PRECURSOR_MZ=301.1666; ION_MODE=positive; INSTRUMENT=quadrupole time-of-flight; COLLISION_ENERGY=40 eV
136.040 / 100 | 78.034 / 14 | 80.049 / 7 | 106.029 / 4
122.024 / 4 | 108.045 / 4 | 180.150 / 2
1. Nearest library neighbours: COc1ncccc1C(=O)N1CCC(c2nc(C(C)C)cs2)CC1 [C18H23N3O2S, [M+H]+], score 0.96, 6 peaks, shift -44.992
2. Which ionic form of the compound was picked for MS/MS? [M+H]+
3. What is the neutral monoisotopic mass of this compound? 300.1586
4. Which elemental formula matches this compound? C16H20N4O2
5. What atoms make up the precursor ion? C16H21N4O2+
6. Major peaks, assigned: 136.040 C7H6NO2+; 80.049 C5H6N+; 78.034 C5H4N+
7. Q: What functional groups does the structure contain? amide; methoxy; pyridine; piperidine; pyrazole
8. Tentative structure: COc1ncccc1C(=O)N1CCCC(c2cc(C)[nH]n2)C1
